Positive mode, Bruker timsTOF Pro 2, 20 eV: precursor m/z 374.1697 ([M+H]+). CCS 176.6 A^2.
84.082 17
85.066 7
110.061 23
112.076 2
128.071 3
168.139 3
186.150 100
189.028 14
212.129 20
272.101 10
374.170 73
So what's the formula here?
C17H22F3N3O3
2D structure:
O=C(Nc1cc(C(F)(F)F)ccn1)N1CCC(OCC2CCCO2)CC1
